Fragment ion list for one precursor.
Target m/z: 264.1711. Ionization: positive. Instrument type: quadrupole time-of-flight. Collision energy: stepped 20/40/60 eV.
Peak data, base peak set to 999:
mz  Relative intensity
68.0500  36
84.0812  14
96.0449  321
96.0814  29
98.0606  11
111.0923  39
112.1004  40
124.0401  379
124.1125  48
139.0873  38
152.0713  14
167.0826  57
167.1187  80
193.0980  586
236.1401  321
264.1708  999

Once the [M+H]+ adduct is accounted for, M = 264.1711 - 1.0073 = 263.1638 Da.
Only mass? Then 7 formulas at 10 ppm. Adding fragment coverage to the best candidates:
C7H21N9S -0.9 ppm, 56%
C14H21N3O2 +1.7 ppm, 100%
C9H22ClN7 +4.9 ppm, 56%
C7H18FN9O +7.6 ppm, 46%
C14H21N3O2 explains m/z 124.0401 as C6H6NO2+, a fragment for which C7H21N9S has no subformula.
Most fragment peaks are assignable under C14H21N3O2, so it is kept (+1.7 ppm, RDBE 6).
Going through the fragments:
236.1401 C12H18N3O2+, loss of ethylene (C2H4)
193.0980 C10H13N2O2+, loss of pyrrolidine (C4H9N)
167.1187 C9H15N2O+, loss of C5H7NO
167.0826 C8H11N2O2+, loss of C6H11N
124.1125 C8H14N+, loss of C6H8N2O2
124.0401 C6H6NO2+, loss of C8H16N2
96.0449 C5H6NO+, loss of C9H16N2O
Substructures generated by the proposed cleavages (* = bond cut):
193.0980 *C1CCN(C(=O)c2oc(C)nc2C)C1
167.1187 *C(=O)N1CCC(N2CCCC2)C1
124.1125 *CCC(C*)N1CCCC1
124.0401 *C(=O)c1oc(C)nc1C
Solution: 1'-(2,4-dimethyl-1,3-oxazole-5-carbonyl)-1,3'-bipyrrolidine (C14H21N3O2), SMILES Cc1nc(C)c(C(=O)N2CCC(N3CCCC3)C2)o1.
Caveat: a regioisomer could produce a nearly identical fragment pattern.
